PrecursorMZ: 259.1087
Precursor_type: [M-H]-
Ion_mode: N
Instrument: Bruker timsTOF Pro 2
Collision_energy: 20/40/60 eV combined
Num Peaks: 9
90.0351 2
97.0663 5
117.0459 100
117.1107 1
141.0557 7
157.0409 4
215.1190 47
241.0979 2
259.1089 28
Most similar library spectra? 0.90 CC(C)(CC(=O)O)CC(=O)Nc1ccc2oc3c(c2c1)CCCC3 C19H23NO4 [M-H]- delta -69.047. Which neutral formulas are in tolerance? C14H16N2O3 (-0.4 ppm), C11H20ClF3O (+1.9 ppm), C9H17ClN6O (+2.8 ppm), C8H17N6O2P (+3.5 ppm); 19 CHNOPSFCl formulas within 10 ppm. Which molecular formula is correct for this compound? C14H16N2O3. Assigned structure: CC(C)(CC(=O)O)CC(=O)Nc1cccc(C#N)c1.
